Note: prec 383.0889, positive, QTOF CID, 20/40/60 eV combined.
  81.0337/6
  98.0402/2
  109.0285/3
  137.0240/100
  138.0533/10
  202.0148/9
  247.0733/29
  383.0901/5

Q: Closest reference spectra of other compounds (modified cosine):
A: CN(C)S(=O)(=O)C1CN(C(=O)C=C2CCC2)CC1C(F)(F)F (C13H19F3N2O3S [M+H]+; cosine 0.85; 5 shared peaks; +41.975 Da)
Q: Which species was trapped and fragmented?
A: [M+H]+
Q: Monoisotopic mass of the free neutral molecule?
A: 382.0810
Q: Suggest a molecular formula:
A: C14H17F3N2O5S
Q: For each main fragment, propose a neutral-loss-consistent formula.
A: 138.0533 C5H7F3N+; 81.0337 C5H5O+
Q: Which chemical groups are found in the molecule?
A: amide; phenol; sulfonamide; benzene ring; pyrrolidine; trifluoromethyl
Q: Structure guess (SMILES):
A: CN(C)S(=O)(=O)C1CN(C(=O)c2c(O)cccc2O)CC1C(F)(F)F
